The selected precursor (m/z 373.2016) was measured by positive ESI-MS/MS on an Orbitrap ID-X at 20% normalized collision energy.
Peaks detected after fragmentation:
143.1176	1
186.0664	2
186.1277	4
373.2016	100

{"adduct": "[M+H]+", "candidate_formulas": "C23H24N4O (-1.8 ppm), C10H29ClN10OS (+2.2 ppm), C16H21FN10 (+2.3 ppm), C20H30F2O2S (+2.3 ppm), C12H26F2N6O5 (+2.8 ppm); 30 CHNOPSFCl formulas within 5 ppm", "formula": "C23H24N4O", "groups": "amide, benzene ring, piperidine, pyrrolidine", "smiles": "Cc1nc(-c2ccc(C(=O)N3C4CCC3CC(c3ccccc3)C4)cc2)n[nH]1"}
